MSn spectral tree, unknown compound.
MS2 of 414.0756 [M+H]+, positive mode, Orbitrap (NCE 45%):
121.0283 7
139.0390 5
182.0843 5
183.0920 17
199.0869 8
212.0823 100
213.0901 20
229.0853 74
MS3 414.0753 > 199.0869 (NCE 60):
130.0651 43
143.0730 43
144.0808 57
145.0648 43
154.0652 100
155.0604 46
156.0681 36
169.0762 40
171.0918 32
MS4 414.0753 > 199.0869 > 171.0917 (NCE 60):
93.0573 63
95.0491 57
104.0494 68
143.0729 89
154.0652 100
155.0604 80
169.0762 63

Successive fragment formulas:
C19H16N3O6S+ -(C7H5NO5S)-> C12H11N2O+ -(CO)-> C11H11N2+
Formula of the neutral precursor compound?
C19H15N3O6S
Inferred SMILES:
Cc1cc([N+](=O)[O-])c(NS(=O)(=O)c2cccc(C(=O)O)c2)cc1-c1cccnc1
Assigned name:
Alofanib
